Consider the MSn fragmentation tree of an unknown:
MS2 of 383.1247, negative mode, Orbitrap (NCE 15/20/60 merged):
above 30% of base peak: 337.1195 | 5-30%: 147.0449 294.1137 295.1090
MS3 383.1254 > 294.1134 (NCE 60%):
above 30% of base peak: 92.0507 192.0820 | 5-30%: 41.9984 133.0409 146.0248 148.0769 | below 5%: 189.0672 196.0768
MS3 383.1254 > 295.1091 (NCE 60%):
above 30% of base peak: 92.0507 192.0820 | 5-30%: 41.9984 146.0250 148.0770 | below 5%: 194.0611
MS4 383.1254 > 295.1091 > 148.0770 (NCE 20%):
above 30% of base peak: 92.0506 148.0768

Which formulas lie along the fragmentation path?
C20H19N2O6- -(C2H3NO3)-> C18H16NO3-
C20H19N2O6- -(C3H4O3)-> C17H15N2O3- -(C8H5NO2)-> C9H10NO-
adduct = [M+HCOO]-
formula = C19H18N2O4
smiles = c1(NC(=O)CC2OC(=O)c3ccccc32)ccc(NC(=O)CC)cc1
